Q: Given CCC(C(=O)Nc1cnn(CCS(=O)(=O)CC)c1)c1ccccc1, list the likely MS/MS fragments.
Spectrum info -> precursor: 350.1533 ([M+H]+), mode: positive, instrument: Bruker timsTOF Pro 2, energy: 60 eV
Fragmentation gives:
m/z (Th), abundance, assignment
74.9901, 4, C2H3OS+
83.0483, 3, 
91.0544, 100, C7H7+
93.0008, 11, C2H5O2S+
103.0548, 3, C8H7+
117.0704, 13, C9H9+
119.0855, 4, C9H11+
146.0729, 3, C8H8N3+
Ion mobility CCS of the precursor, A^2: 191.7
